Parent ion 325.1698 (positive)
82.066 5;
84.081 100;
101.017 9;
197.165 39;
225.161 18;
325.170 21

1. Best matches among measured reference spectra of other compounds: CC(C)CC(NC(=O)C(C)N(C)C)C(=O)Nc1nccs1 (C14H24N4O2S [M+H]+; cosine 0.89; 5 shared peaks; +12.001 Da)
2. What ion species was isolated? [M+H]+
3. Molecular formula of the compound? C15H24N4O2S
4. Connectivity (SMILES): CC(C)CC(NC(=O)C1CCCN1C)C(=O)Nc1nccs1
5. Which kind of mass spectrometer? Bruker timsTOF Pro 2
6. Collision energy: stepped 20/40/60 eV
7. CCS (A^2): 183.3
